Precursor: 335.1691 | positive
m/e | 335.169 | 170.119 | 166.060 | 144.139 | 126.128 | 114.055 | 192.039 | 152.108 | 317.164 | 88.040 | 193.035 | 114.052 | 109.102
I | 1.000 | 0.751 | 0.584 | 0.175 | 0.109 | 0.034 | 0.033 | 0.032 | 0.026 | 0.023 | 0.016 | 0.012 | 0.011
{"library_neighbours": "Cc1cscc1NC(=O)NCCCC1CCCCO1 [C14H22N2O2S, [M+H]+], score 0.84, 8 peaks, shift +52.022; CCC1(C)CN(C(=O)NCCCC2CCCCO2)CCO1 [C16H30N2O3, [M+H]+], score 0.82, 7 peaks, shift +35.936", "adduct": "[M+H]+", "neutral_mass": "334.1617", "formula": "C14H21F3N4O2", "fragments": "170.119 C9H16NO2+; 166.060 C5H7F3N3+; 144.139 C8H18NO+", "groups": "alcohol, urea, piperidine, pyrazole, trifluoromethyl", "smiles": "CCC1(CO)CCCN(C(=O)Nc2ccn(CC(F)(F)F)n2)C1", "name": "3-ethyl-3-(hydroxymethyl)-N-[1-(2,2,2-trifluoroethyl)-1H-pyrazol-3-yl]piperidine-1-carboxamide", "instrument": "Bruker timsTOF Pro 2", "collision_energy": "20 eV", "ccs": "171.8"}
